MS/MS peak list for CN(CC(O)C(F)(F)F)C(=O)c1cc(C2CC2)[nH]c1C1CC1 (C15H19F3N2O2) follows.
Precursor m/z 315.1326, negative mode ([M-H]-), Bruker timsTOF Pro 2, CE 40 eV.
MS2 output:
strong (>30%): 68.9962 [CF3-] 146.0978 [C10H12N-] 245.1308 [C14H17N2O2-]
medium (5-30%): 68.9994 174.0903 227.1182 [C14H15N2O-]
weak (<5%): 118.0651 [C8H8N-] 172.0774 174.0933 187.0859 [C11H11N2O-] 227.1236 246.1296
Ion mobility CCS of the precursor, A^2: 174.7
